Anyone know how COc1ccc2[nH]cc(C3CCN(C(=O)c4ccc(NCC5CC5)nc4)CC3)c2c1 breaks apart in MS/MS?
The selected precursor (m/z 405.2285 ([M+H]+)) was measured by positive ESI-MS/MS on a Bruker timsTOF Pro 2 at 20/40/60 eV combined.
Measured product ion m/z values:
m/z 405.2294 ... 1000 C24H29N4O2+; 351.1818 ... 40 C20H23N4O2+; 177.1020 ... 73 C10H13N2O+; 175.0874 ... 648 C10H11N2O+; 148.1000 ... 64 C9H12N2+; 147.0575 ... 26 C8H7N2O+; 133.0400 ... 85 C7H5N2O+; 123.0529 ... 21; 121.0400 ... 850 C6H5N2O+; 93.0449 ... 64 C5H5N2+; 66.0340 ... 22 C4H4N+
CCS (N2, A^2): 204.9
